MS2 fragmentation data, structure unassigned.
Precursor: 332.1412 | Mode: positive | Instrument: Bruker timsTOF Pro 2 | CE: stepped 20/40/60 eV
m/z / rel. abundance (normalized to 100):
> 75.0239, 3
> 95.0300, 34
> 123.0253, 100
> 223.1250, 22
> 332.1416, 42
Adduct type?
[M+H]+
Mass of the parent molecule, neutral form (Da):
331.1332
Q: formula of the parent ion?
C17H19FN3O3+
Can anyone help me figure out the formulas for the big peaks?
223.1250 C12H16FN2O+; 123.0253 C7H4FO+; 95.0300 C6H4F+
Peak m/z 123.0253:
C7H4FO+
Single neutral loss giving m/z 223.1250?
C5H3NO2
Candidate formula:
C17H18FN3O3
Determine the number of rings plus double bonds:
10
Please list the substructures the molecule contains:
amide, benzene ring, aryl fluoride
Translate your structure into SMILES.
O=C(Cc1ccon1)N1CCCN(C(=O)c2ccc(F)cc2)CC1
